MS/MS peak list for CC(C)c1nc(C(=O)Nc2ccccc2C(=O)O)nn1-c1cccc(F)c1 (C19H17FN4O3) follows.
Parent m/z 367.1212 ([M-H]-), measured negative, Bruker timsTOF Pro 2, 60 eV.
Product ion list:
-----
1) (135.0370 100%)
2) (188.0632 81%)
3) (110.0414 80%)
4) (201.1153 58%)
5) (204.0943 44%)
6) (185.0828 43%)
7) (173.0402 23%)
8) (186.0917 17%)
9) (90.0352 10%)
10) (115.0309 9%)
11) (229.1093 6%)
12) (66.0102 5%)
-----
CCS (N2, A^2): 196.4
